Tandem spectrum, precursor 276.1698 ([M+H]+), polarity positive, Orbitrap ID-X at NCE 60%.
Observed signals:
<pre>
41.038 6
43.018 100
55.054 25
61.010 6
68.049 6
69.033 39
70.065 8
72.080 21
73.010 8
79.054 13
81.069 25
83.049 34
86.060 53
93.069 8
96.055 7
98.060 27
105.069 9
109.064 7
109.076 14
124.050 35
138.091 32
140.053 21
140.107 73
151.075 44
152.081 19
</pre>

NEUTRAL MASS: 275.1634
PRECURSOR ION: C15H22N3O2+
FRAGMENTS: 151.075 C9H11O2+; 140.107 C8H14NO+; 138.091 C8H12NO+; 124.050 C5H6N3O+; 98.060 C5H8NO+; 83.049 C5H7O+; 81.069 C6H9+; 55.054 C4H7+
FORMULA: C15H21N3O2
RDBE: 7
GROUPS: amide, furan, pyrazole
SMILES: n1[nH]c(CC)c(C)c1NC(=O)c1cc(C(C)C)oc1C
